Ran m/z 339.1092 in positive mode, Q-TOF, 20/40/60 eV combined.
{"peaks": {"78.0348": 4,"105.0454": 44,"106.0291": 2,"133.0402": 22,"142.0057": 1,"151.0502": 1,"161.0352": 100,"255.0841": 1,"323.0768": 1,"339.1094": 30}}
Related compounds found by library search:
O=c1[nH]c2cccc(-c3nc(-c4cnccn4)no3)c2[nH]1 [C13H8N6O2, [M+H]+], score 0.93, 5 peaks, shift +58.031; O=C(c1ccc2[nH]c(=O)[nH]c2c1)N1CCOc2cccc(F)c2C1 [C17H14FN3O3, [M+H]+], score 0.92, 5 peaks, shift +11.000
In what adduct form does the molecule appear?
[M+H]+
What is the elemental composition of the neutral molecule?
C17H14N4O4
Best-matching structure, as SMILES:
O(C)c1ccc(-c2noc(-c3cccc4[nH]c(=O)[nH]c34)n2)cc1OC
Can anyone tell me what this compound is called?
4-[3-(3,4-dimethoxyphenyl)-1,2,4-oxadiazol-5-yl]-2,3-dihydro-1H-1,3-benzodiazol-2-one
